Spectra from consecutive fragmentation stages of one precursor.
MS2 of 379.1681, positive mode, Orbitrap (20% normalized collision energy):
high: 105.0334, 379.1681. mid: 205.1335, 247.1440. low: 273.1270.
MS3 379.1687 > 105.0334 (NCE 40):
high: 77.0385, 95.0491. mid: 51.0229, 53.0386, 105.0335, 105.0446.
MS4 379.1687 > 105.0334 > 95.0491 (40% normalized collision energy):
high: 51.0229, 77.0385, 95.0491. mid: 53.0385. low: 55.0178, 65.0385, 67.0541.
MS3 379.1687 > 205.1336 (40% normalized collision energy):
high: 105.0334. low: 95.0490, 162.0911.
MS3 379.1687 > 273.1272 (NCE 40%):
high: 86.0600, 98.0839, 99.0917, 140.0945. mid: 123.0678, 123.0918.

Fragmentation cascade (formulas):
C19H27N2O4S+ -(C12H22N2O3S)-> C7H5O+
C19H27N2O4S+ -(C7H10O3S)-> C12H17N2O+
C19H27N2O4S+ -(C7H6O)-> C12H21N2O3S+
What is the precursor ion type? [M+H]+
Composition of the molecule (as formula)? C19H26N2O4S
Structure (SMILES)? O=C(CS(=O)(=O)C1CCCC1)N1CCCN(C(=O)c2ccccc2)CC1
